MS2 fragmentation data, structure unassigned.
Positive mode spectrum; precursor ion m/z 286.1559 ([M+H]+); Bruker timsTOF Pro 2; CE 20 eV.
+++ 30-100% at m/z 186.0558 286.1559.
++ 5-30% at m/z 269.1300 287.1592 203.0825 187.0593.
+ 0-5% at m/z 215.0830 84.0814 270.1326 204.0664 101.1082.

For [M+H]+ the neutral molecule weighs 286.1559 - 1.0073 = 285.1486.
20 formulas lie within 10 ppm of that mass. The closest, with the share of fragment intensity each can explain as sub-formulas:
C9H19N9S +0.7 ppm, 85%
C8H21ClFN7O +2.1 ppm, 85%
C16H19N3O2 +3.1 ppm, 85%
C8H23N5O4S +5.4 ppm, 85%
C11H20ClN7 +6.1 ppm, 85%
Both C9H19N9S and C16H19N3O2 rationalize the MS/MS pattern to the same extent, and the correct formula is C16H19N3O2 (+3.1 ppm, RDBE 9).
Proposed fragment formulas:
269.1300 C16H17N2O2+, loss of ammonia (H3N)
215.0830 C12H11N2O2+, loss of C4H9N
203.0825 C11H11N2O2+, loss of C5H9N
186.0558 C11H8NO2+, loss of C5H12N2
84.0814 C5H10N+, loss of C11H10N2O2; tetrahydropyridinium (piperidine type)
Structure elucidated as Cc1c(C(=O)N2CCC(N)CC2)c(O)nc2ccccc12; its formula is C16H19N3O2.
